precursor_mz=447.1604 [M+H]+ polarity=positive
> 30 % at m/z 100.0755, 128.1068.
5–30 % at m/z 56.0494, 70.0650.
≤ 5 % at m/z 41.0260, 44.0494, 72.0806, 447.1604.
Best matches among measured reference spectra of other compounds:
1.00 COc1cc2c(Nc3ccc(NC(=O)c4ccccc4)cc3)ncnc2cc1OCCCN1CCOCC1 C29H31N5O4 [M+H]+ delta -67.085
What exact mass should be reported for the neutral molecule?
446.1521
Which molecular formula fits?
C22H24ClFN4O3
Annotate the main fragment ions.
128.1068 C7H14NO+; 100.0755 C5H10NO+; 56.0494 C3H6N+
Functional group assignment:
methoxy; tertiary amine; aniline nitrogen; benzene ring; morpholine; pyrimidine; aryl fluoride
Structure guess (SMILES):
COc1cc2ncnc(Nc3ccc(F)c(Cl)c3)c2cc1OCCCN1CCOCC1
Compound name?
Gefitinib
Instrument:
Orbitrap ID-X, MSn scans merged into one pseudo-MS2
Which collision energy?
NCE 20/30/40/60 merged
